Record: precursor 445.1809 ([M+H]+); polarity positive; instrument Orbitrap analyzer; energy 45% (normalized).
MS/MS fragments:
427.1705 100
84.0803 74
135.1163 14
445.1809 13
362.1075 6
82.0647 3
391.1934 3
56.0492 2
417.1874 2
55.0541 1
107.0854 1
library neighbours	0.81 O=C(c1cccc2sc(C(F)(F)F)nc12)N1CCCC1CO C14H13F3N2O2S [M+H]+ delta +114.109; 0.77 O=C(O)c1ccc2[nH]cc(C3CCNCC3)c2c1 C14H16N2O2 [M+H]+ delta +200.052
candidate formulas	C25H30Cl2N2O (+0.2 ppm), C23H28F4O2S (-2.2 ppm), C31H24O3 (+2.4 ppm); 101 CHNOPSFCl formulas within 5 ppm
formula	C25H30Cl2N2O
fragments	427.1705 C25H29Cl2N2+, 135.1163 C10H15+, 84.0803 C5H10N+
neutral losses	H2O (water) to 427.1705
diagnostic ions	84.0803 = tetrahydropyridinium (piperidine type)
smiles	OC(c1cc(C23CC4CC(CC(C4)C2)C3)nc2c(Cl)cc(Cl)cc12)C1CCCCN1
